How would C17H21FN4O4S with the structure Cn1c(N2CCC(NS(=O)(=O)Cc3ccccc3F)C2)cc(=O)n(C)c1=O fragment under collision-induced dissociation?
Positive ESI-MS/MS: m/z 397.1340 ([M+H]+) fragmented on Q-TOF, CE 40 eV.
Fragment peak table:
m/z	I	assignment
109.045	1.00	C7H6F+
168.078	0.16
182.094	0.07
192.078	0.12
194.093	0.18	C9H12N3O2+
271.089	0.11
340.112	0.08
397.134	0.25	C17H22FN4O4S+
Collision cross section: 184.5
